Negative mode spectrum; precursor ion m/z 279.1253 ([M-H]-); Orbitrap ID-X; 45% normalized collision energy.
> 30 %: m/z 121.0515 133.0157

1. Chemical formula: C16H16N4O
2. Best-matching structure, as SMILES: Cn1cc(C#N)c(NC(=O)C2CCc3ccccc3C2)n1
